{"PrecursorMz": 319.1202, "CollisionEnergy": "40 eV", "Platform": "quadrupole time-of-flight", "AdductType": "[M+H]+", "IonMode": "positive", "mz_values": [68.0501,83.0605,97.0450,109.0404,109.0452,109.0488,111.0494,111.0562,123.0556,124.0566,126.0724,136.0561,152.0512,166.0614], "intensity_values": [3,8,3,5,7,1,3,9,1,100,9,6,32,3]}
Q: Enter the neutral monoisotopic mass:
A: 318.1128
Q: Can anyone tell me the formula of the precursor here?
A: C15H16FN4O3+
Q: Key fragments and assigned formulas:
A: 152.0512 C8H7FNO+, 126.0724 C7H9FN+, 124.0566 C7H7FN+, 109.0452 C7H6F+, 83.0605 C4H7N2+
Q: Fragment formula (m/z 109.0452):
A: C7H6F+
Q: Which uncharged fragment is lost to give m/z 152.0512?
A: C7H9N3O2
Q: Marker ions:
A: 109.0452 = fluorobenzyl
Q: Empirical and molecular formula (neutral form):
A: C15H15FN4O3
Q: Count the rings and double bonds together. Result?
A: 10
Q: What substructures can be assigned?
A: amide; benzene ring; aryl fluoride
Q: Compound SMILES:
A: Cc1cc(F)ccc1NC(=O)C(=O)NCc1nc(C2CC2)no1
